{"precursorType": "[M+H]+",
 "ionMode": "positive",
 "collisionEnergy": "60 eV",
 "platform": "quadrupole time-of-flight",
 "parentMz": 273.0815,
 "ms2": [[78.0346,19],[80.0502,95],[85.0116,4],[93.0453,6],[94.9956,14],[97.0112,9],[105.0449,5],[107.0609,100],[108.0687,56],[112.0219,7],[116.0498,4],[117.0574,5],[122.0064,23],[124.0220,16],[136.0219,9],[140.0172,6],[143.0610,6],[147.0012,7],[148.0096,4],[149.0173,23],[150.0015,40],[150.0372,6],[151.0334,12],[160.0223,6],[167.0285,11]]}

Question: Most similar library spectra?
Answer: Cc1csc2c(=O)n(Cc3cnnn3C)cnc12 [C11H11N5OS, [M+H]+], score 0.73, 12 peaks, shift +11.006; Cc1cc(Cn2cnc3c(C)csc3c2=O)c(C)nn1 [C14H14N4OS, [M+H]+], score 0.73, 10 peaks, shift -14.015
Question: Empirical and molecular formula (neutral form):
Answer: C13H12N4OS
Question: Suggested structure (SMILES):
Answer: c1nc2c(C)csc2c(=O)n1Cc1cnc(C)nc1
